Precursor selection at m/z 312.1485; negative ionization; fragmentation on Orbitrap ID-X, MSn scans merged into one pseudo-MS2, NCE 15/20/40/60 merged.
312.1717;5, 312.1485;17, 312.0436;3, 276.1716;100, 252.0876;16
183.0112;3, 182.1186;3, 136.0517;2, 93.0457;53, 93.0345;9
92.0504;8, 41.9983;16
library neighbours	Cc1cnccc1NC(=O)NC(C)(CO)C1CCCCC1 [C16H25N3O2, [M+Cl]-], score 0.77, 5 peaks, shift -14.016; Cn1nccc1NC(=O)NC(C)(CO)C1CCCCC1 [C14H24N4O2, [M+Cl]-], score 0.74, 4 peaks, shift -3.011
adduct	[M+Cl]-
formula	C15H23N3O2
precursor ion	C15H23ClN3O2-
fragments	276.1716 C15H22N3O2-, 182.1186 C10H16NO2-, 93.0457 C5H5N2-, 41.9983 CNO-
smiles	C1CCCCC(CO)(NC(=O)c2ccnnc2C)CC1
